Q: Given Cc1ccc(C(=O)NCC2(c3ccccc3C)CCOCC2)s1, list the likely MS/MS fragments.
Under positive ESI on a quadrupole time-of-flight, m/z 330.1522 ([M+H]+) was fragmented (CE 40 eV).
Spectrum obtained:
97.011; 3%
99.027; 2%
105.070; 6%
125.006; 100%
128.062; 2%
142.033; 4%
143.086; 5%
145.101; 2%
